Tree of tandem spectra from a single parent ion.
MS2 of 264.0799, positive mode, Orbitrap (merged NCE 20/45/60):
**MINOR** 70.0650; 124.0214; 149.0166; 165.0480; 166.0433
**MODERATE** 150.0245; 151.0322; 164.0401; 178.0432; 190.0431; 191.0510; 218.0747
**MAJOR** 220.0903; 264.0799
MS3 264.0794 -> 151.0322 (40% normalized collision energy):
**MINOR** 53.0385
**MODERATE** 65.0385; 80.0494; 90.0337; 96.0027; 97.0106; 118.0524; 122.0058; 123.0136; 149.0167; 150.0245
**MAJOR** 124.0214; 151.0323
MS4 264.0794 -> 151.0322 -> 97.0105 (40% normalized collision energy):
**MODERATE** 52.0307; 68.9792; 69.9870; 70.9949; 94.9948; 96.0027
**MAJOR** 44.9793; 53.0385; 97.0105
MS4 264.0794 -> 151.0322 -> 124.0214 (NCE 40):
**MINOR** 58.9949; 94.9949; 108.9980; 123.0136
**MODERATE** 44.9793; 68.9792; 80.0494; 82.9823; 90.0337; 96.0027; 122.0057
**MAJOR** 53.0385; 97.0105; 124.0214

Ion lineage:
C12H14N3O2S+ -(C5H7NO2)-> C7H7N2S+ -(C2H2N2)-> C5H5S+
C12H14N3O2S+ -(C5H7NO2)-> C7H7N2S+ -(CHN)-> C6H6NS+
Question: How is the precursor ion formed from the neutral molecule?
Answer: [M+H]+
Question: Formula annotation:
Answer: C12H13N3O2S
Question: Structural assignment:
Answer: Cc1cc2c(N3CCCC3C(=O)O)ncnc2s1
